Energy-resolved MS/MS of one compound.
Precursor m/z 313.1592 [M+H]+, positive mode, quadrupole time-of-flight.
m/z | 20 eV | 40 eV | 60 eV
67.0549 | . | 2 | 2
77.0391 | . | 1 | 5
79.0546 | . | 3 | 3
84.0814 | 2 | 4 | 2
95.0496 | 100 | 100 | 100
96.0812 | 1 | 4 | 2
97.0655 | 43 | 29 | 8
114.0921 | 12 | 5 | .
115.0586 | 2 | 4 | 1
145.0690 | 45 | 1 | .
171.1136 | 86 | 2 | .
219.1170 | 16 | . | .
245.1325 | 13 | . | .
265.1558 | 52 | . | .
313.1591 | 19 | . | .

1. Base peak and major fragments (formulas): 265.1558 C14H21N2O3+; 245.1325 C11H21N2O2S+; 219.1170 C9H19N2O2S+; 171.1136 C8H15N2O2+; 145.0690 C7H13OS+; 114.0921 C6H12NO+; 97.0655 C6H9O+; 95.0496 C6H7O+
2. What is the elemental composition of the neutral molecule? C15H24N2O3S
3. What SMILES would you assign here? CSC1(CNC(=O)N(C)C(C)c2ccco2)CCOCC1
